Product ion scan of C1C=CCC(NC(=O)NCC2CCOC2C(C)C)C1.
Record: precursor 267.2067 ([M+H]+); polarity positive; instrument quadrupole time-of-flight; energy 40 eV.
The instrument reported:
TALL [>30%]	109.1021 [C8H13+]	81.0703 [C6H9+]	67.0547 [C5H7+]
MEDIUM [5-30%]	83.0862 [C6H11+]	79.0549 [C6H7+]	126.1282 [C8H16N+]	71.0493 [C4H7O+]	144.1387 [C8H18NO+]
Ion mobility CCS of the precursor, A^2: 166.3
